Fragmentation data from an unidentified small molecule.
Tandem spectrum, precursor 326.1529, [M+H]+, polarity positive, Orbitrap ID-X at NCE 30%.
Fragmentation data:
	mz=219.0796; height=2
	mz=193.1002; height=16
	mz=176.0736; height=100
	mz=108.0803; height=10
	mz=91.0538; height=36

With [M+H]+ as the ion type, we get M = 326.1529 - 1.0073 = 325.1456.
Formula: C15H23N3O3S, -1.2 ppm, RDBE 6 (one of 17 candidates at 5 ppm).
Subformula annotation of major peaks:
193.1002 C7H17N2O2S+, loss of C8H7NO
176.0736 C7H14NO2S+, loss of C8H10N2O
108.0803 C7H10N+, loss of C8H14N2O3S
91.0538 C7H7+, loss of C8H17N3O3S; benzyl/tropylium
Substructure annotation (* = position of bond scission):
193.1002 *NCC1CCN(S(C)(=O)=O)CC1
176.0736 *CC1CCN(S(C)(=O)=O)CC1
108.0803 *NCc1ccccc1
91.0538 *Cc1ccccc1
These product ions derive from c1cccc(CNC(=O)NCC2CCN(S(C)(=O)=O)CC2)c1, molecular formula C15H23N3O3S.
Exact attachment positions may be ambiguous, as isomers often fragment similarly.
